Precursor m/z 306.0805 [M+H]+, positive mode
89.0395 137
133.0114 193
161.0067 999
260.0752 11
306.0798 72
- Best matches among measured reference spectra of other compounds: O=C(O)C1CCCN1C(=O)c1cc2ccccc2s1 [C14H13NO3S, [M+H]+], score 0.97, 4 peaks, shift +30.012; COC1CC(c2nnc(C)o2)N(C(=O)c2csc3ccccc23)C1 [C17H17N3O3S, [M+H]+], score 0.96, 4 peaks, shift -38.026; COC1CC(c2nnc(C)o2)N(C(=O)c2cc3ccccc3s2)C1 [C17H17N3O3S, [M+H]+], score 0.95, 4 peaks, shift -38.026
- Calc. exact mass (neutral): 305.0722
- Top-ranked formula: C15H15NO4S
- Assign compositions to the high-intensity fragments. 161.0067 C9H5OS+; 133.0114 C8H5S+
- rdbe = 9
- Putative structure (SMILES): COC1(C(=O)O)CCN(C(=O)c2csc3ccccc23)C1
- Which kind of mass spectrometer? Bruker timsTOF Pro 2
- Collision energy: 20/40/60 eV combined
